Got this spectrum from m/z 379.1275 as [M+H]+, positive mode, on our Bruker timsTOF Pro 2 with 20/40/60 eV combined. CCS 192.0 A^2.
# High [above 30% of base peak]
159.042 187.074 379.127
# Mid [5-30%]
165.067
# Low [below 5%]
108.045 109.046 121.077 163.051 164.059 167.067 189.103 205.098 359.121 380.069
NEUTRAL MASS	378.1191
FRAGMENTS	187.074 C10H10F3+
FORMULA	C19H17F3N2O3
RDBE	11
SMILES	Cn1c(=O)oc2cc(NC(=O)C(C)(C)c3cccc(C(F)(F)F)c3)ccc21
